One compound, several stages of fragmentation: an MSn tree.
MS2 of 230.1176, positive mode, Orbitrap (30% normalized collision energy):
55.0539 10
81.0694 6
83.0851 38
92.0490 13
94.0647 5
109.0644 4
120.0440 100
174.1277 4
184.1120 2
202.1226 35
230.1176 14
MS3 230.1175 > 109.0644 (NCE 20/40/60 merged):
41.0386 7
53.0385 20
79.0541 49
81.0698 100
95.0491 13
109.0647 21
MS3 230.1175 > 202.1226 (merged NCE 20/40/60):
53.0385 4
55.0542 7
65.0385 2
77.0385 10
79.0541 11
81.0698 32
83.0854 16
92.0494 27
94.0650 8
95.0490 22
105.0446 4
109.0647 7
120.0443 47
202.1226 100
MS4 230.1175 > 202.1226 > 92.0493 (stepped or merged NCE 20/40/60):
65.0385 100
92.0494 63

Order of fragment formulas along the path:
C14H16NO2+ -(C7H7NO)-> C7H9O+
C14H16NO2+ -(CO)-> C13H16NO+ -(C7H10O)-> C6H6N+
How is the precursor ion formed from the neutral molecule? [M+H-H2O]+
Deduce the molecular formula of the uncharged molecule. C14H17NO3
Proposed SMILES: C1CCCC(C(=O)Nc2ccccc2)C1C(=O)O
